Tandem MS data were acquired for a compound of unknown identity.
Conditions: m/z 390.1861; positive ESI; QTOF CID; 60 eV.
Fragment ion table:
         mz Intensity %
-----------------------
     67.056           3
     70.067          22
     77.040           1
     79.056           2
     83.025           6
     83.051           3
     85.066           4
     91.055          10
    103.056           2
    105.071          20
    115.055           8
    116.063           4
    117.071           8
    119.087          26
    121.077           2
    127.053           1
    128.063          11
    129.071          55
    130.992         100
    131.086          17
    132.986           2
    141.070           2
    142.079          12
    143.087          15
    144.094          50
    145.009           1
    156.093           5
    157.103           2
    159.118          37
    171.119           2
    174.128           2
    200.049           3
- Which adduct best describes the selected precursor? [M+H]+
- Candidate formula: C20H27N3O3S
- Output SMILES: Cc1cccc(C2CCCN2S(=O)(=O)c2cnn(C3CCOCC3)c2)c1C
